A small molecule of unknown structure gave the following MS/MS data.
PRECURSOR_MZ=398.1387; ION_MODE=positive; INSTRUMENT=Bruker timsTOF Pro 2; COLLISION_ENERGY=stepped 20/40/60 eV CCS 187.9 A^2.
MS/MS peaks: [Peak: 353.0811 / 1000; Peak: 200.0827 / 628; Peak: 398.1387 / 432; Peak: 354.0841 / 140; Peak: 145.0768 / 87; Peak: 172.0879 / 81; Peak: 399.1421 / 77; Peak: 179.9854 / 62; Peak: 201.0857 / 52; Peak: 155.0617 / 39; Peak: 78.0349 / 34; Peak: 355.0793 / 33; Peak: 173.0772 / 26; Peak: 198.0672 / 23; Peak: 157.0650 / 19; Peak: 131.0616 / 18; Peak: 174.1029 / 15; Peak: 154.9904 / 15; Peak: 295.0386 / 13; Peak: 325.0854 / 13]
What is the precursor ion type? [M+H]+. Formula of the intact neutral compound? C20H20ClN5O2. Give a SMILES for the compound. CCc1c(C(=O)Nc2ccc(Cl)c(C(=O)N(C)C)c2)cnn1-c1ccccn1.
